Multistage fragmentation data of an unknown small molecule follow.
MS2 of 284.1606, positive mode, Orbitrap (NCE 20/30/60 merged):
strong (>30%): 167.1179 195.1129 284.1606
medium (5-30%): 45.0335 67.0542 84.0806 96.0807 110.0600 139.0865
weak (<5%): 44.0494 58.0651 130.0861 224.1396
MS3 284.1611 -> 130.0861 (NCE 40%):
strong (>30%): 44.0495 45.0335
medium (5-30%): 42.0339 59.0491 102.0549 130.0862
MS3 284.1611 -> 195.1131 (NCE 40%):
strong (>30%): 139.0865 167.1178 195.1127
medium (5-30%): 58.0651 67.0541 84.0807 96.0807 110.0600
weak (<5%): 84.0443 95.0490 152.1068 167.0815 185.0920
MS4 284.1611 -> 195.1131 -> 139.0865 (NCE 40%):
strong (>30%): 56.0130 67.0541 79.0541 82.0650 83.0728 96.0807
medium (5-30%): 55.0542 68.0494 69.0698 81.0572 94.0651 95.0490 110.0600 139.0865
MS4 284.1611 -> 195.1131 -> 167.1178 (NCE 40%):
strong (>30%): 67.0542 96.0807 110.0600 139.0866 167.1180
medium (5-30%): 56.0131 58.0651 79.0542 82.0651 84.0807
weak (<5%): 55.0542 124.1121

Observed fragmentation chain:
C13H22N3O4+ -(C7H10N2O2)-> C6H12NO2+
C13H22N3O4+ -(C3H7NO2)-> C10H15N2O2+ -(C3H4O)-> C7H11N2O+
C13H22N3O4+ -(C3H7NO2)-> C10H15N2O2+ -(CO)-> C9H15N2O+
Adduct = [M+H]+
Formula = C13H21N3O4
Smiles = COCC(=O)NCCCN1C(=O)NC2(CCCC2)C1=O
